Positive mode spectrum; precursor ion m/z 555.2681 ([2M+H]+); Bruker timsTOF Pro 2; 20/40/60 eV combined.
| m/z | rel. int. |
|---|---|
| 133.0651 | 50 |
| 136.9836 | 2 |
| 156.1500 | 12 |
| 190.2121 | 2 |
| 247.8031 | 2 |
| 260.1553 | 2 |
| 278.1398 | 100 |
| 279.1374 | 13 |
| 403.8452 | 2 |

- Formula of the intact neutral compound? C15H19NO4
- Fragmentation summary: 278.1398 C15H20NO4+; 133.0651 C9H9O+
- SMILES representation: Cc1ccc(C)c(C(=O)N2CCOC(CC(=O)O)C2)c1
